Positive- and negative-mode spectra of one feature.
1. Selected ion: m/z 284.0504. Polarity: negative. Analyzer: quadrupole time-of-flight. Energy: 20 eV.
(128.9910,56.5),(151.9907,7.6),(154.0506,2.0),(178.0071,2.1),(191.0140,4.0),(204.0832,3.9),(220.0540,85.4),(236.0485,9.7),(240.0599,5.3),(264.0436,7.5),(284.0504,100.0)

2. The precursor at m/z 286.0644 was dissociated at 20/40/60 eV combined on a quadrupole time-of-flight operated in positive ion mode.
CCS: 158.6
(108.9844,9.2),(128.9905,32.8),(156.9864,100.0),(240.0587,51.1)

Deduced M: 285.0577 from 284.0504 as [M-H]-, 285.0571 from 286.0644 as [M+H]+.
Question: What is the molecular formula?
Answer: C13H13ClFNO3
Question: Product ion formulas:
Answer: from the [M-H]- precursor, 264.0436 C13H11ClNO3-, 236.0485 C12H11ClNO2-, 220.0540 C12H11ClNO-, 151.9907 C7H3ClNO-, 128.9910 C6H3ClF-
Question: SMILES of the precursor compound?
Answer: O=C(NC1(C(=O)O)CCCC1)c1cc(Cl)ccc1F
